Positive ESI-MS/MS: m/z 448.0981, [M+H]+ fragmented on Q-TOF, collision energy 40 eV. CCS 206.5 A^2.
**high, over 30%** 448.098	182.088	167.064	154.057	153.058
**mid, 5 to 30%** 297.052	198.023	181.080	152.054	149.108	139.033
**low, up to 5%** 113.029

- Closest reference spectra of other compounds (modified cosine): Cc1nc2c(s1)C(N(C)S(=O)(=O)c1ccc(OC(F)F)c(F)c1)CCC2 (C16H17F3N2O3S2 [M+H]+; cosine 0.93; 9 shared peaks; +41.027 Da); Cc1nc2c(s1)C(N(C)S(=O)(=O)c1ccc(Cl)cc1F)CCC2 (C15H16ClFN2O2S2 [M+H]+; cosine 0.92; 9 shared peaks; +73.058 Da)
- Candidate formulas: C21H22NO6PS (+0.6 ppm), C18H20F3N3O3S2 (+2.2 ppm), C21H11F6N5 (-2.3 ppm), C13H21ClF2N5O6P (+5.0 ppm); 300 CHNOPSFCl formulas within 10 ppm
- Chemical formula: C18H20F3N3O3S2
- Annotate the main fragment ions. 198.023 C8H8NO3S+, 167.064 C8H11N2S+, 139.033 C6H7N2S+
- Proposed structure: c1cc(C(=O)NCC(F)(F)F)ccc1S(=O)(=O)N(C)C1CCCc2nc(C)sc21
- What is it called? 4-[methyl(2-methyl-4,5,6,7-tetrahydro-1,3-benzothiazol-7-yl)sulfamoyl]-N-(2,2,2-trifluoroethyl)benzamide
